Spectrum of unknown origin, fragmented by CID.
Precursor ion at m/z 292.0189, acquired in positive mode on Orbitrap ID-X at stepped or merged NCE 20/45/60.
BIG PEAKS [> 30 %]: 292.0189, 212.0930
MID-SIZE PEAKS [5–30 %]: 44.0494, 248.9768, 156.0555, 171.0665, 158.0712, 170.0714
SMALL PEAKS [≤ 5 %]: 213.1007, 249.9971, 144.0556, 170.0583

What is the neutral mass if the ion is [M+H]+? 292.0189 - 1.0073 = 291.0116 Da.
Allowing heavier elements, C11H10BrN5 fits at -1.1 ppm (RDBE 9).
Peak-by-peak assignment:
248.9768 C9H6BrN4+, loss of C2H5N
213.1007 C11H11N5+, loss of a bromine radical (Br)
212.0930 C11H10N5+, loss of hydrogen bromide (BrH)
171.0665 C9H7N4+, loss of C2H4BrN
170.0583 C9H6N4+, loss of C2H5BrN
144.0556 C8H6N3+, loss of C3H5BrN2
44.0494 C2H6N+, loss of C9H5BrN4
Parts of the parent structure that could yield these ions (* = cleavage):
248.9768 *N=C(*)Nc1ccc2nccnc2c1Br
213.1007 *c1c(NC2=NCCN2)ccc2nccnc12
212.0930 *c1c(NC2=NCCN2)ccc2nccnc12
144.0556 *Nc1ccc2nccnc2c1*
What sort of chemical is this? Benzodiazines
Compound: brimonidine. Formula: C11H10BrN5. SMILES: Brc1c(NC2=NCCN2)ccc2nccnc12.
